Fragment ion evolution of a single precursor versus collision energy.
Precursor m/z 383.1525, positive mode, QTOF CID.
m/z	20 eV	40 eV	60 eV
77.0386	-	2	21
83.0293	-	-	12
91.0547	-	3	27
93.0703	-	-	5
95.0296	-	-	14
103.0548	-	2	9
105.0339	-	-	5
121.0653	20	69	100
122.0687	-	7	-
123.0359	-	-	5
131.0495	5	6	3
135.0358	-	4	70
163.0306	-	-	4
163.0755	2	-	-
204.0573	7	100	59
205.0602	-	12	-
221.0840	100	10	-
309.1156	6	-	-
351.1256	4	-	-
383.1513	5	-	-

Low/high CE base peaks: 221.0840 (C10H10FN4O+) / 121.0653 (C8H9O+).
Precursor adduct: [M+H]+
Major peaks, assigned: 221.0840 C10H10FN4O+, 204.0573 C10H7FN3O+, 121.0653 C8H9O+, 95.0296 C6H4F+, 91.0547 C7H7+, 77.0386 C6H5+
Formula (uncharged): C20H19FN4O3
Connectivity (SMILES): c1ccccc1C(CC(=O)OC)NC(=O)c1nc(C)n(-c2ccc(F)cc2)n1
